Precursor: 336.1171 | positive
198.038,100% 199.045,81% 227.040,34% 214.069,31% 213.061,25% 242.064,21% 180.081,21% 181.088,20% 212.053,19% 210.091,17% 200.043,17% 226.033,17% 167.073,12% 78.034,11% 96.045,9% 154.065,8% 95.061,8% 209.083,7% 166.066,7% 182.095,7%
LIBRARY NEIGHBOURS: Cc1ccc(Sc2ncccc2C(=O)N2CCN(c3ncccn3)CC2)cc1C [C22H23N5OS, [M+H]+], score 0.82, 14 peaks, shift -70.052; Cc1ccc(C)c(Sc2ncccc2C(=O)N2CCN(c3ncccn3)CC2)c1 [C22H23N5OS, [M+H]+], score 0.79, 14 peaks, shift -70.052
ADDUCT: [M+H]+
FORMULA: C19H17N3OS
FRAGMENTS: 242.064 C14H12NOS+; 227.040 C13H9NOS+; 226.033 C13H8NOS+; 214.069 C13H12NS+; 213.061 C13H11NS+; 212.053 C13H10NS+; 199.045 C12H9NS+; 198.038 C12H8NS+
SMILES: Cc1ccc(Sc2ncccc2C(=O)Nc2ccncc2)cc1C
INSTRUMENT: Bruker timsTOF Pro 2
COLLISION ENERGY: 60 eV
CCS: 185.4
